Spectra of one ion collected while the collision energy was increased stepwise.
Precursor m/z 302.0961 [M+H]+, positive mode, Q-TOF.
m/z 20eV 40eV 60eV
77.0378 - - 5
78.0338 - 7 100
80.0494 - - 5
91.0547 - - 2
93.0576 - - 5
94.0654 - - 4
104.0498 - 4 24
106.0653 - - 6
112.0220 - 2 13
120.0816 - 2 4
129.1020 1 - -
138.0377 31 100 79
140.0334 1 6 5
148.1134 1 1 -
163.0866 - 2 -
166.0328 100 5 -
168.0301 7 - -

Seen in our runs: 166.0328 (C8H8NOS+) tops the low-energy scan, 78.0338 (C5H4N+) tops the high-energy scan.
fragments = 166.0328 C8H8NOS+; 138.0377 C7H8NS+; 112.0220 C5H6NS+; 104.0498 C7H6N+; 78.0338 C5H4N+
formula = C15H15N3O2S
smiles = NC(=O)c1ccc(NC(=O)C(C)Sc2ccccn2)cc1
